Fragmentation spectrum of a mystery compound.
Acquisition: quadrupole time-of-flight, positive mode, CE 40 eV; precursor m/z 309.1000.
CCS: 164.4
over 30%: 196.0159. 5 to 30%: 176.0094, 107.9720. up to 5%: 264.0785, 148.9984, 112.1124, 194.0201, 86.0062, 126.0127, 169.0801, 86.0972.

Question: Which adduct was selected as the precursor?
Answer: [M+H]+
Question: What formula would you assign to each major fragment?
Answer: 264.0785 C10H13F3N3S+, 196.0159 C5H5F3N3S+, 176.0094 C5H4F2N3S+
Question: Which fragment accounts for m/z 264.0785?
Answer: C10H13F3N3S+
Question: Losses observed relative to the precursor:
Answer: CH3NO (formamide (or NH3 + CO)) to 264.0785
Question: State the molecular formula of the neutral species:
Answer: C11H15F3N4OS
Question: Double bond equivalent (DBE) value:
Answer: 5
Question: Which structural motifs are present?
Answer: lactam; aniline nitrogen; piperazine; trifluoromethyl
Question: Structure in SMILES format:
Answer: CC(C)CC1C(=O)NCCN1c1nc(C(F)(F)F)ns1
Question: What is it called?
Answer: 3-(2-methylpropyl)-4-[3-(trifluoromethyl)-1,2,4-thiadiazol-5-yl]piperazin-2-one
